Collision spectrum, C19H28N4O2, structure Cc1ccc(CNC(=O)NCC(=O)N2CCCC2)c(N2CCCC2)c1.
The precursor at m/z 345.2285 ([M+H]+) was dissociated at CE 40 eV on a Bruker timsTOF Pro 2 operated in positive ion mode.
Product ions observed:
132.0810|2 155.0822|7 162.1286|7 174.1287|100 217.1341|4
Collision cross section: 187.5
